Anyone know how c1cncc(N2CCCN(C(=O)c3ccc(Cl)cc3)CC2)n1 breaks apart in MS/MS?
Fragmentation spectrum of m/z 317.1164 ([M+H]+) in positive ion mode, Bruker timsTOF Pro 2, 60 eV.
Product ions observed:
139.0072:5 138.9952:37 111.0001:100 75.0237:10 74.0162:3
Collision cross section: 170.2
